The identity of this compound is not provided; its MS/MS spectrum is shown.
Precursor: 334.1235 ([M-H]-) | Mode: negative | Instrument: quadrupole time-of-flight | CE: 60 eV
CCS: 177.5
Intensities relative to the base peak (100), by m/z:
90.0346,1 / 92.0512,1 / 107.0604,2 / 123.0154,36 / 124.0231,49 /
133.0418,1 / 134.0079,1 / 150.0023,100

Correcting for [M-H]-, the parent compound comes out at 334.1235 + 1.0073 = 335.1308 Da.
Accurate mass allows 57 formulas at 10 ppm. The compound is C16H21N3O3S (+1.2 ppm, 8 rings plus double bonds).
Formulas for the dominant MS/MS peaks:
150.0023 C7H4NOS-, loss of C9H16N2O2
124.0231 C6H6NS-, loss of C10H14N2O3
123.0154 C6H5NS-, loss of C10H15N2O3
Interpreted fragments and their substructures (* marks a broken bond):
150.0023 *Sc1ccccc1NC(*)=O
124.0231 *Nc1ccccc1S*
123.0154 *Nc1ccccc1S*
In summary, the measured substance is NC(=O)CSc1ccccc1NC(=O)CN1CCCCCC1=O, of composition C16H21N3O3S.
